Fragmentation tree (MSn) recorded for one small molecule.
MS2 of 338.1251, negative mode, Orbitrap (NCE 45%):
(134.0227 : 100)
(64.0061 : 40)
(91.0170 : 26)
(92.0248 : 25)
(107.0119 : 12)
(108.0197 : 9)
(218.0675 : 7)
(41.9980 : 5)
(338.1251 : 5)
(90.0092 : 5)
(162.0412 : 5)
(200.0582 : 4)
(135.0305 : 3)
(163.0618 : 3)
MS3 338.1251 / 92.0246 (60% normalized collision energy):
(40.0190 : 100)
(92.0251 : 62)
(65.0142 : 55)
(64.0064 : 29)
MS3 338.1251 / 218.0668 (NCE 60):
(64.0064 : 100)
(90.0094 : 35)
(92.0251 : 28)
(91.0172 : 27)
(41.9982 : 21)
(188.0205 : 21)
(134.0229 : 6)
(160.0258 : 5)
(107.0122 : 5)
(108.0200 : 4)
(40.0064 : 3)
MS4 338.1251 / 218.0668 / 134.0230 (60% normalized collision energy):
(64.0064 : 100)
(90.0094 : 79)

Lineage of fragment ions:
C17H16N5O3-, minus C8H8O gives C9H8N5O2-, minus C4H6NO gives C5H2N4O-
adduct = [M-H]-
formula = C17H17N5O3
smiles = CCOc1nccn2c(CNC(=O)c3ccc(C(C)=O)cc3)nnc12
